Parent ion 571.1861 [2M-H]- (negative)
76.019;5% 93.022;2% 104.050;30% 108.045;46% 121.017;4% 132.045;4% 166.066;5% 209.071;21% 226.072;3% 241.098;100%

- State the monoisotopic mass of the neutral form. 286.0954
- Give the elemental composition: C15H14N2O4
- Formula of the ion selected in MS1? C30H27N4O8-
- Putative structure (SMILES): COc1ccc(C(=O)NC(C(=O)O)c2ccccc2)cn1
- Instrument: Bruker timsTOF Pro 2
- Energy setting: 60 eV
